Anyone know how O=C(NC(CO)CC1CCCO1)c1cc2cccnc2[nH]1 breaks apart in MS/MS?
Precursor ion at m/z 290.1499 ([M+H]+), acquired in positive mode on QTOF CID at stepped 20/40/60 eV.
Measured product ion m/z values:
<peaks>
- mz = 90.035 intensity = 14 annotation = C6H4N+
- mz = 111.081 intensity = 4 annotation = C7H11O+
- mz = 117.046 intensity = 46 annotation = C7H5N2+
- mz = 128.108 intensity = 7 annotation = C7H14NO+
- mz = 144.057 intensity = 7 annotation = C8H6N3+
- mz = 145.041 intensity = 100 annotation = C8H5N2O+
- mz = 146.118 intensity = 2 annotation = C7H16NO2+
- mz = 162.067 intensity = 4 annotation = C8H8N3O+
- mz = 163.051 intensity = 4
- mz = 186.067 intensity = 2 annotation = C10H8N3O+
- mz = 204.078 intensity = 3 annotation = C10H10N3O2+
- mz = 272.140 intensity = 32 annotation = C15H18N3O2+
- mz = 290.151 intensity = 40 annotation = C15H20N3O3+
</peaks>
